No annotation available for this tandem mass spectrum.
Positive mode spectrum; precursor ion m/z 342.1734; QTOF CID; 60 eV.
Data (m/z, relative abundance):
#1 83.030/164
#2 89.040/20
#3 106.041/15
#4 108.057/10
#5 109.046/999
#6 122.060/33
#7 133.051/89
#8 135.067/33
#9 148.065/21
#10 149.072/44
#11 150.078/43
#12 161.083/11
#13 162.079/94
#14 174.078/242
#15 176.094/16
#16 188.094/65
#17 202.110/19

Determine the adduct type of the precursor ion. [M+H]+
Molecule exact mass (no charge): 341.1652
Write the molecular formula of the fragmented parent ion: C18H21FN5O+
Fragment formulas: 150.078 C6H8N5+, 133.051 C6H5N4+, 109.046 C7H6F+
Which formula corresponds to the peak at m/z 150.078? C6H8N5+
Loss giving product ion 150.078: C12H13FO
Diagnostic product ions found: 109.046 = fluorobenzyl
Proposed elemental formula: C18H20FN5O
Calc. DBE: 11
Contained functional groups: benzene ring; imidazole; pyrimidine; aryl fluoride
Molecular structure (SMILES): Cn1cnc2c(N(Cc3cccc(F)c3)CC3CCCO3)ncnc21
Proposed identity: N-[(3-fluorophenyl)methyl]-9-methyl-N-[(oxolan-2-yl)methyl]-9H-purin-6-amine
